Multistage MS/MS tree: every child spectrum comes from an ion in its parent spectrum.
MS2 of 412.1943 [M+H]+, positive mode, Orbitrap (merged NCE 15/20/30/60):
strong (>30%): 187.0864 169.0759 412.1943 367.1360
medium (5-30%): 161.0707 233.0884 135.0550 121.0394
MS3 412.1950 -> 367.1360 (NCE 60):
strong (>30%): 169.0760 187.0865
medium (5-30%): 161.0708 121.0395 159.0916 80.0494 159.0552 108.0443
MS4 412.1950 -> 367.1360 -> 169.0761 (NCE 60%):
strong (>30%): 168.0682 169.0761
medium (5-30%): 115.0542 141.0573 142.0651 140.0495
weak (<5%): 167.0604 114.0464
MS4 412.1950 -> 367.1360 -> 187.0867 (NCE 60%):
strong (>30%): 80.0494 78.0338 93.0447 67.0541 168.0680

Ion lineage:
C22H24F2N5O+ -(C2H7N)-> C20H17F2N4O+ -(C9H8F2N2O)-> C11H9N2+
C22H24F2N5O+ -(C2H7N)-> C20H17F2N4O+ -(C9H6F2N2)-> C11H11N2O+
- What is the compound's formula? C22H23F2N5O
- Canonical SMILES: CN(C)C(=O)c1cccnc1N1CCC(c2ncc(-c3ccc(F)c(F)c3)[nH]2)CC1
